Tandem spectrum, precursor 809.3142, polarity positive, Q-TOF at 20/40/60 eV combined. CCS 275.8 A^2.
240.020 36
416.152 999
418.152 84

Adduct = [2M+Na]+
Formula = C21H23N5OS
Smiles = O=C(NCc1nnc(-c2ccccc2)s1)N1CCCCCC1c1ccncc1
Name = N-[(5-phenyl-1,3,4-thiadiazol-2-yl)methyl]-2-(pyridin-4-yl)azepane-1-carboxamide
